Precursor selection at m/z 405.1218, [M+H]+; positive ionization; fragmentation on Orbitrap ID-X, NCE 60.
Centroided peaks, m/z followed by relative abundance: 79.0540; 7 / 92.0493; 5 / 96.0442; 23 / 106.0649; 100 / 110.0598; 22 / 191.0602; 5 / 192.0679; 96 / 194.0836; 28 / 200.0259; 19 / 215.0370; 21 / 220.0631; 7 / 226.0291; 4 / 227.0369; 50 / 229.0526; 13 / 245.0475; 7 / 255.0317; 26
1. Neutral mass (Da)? 404.1152
2. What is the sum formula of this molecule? C21H17ClN6O
3. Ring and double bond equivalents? 16
4. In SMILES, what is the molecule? CC(NC(=O)c1nnn(-c2ccccc2Cl)c1-c1ccccn1)c1cccnc1
